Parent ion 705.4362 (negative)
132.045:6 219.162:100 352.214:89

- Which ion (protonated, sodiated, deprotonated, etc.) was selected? [2M-H]-
- Which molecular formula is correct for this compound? C20H27N5O
- Fragmentation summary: 352.214 C20H26N5O-; 219.162 C12H19N4-; 132.045 C8H6NO-
- Structure, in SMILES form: C1C(c2nc(C(C)C)n[nH]2)C(C2CC2)CN1C(=O)Cc1ccncc1C
- MS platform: Bruker timsTOF Pro 2
- Collision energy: 20/40/60 eV combined
- CCS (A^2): 274.5
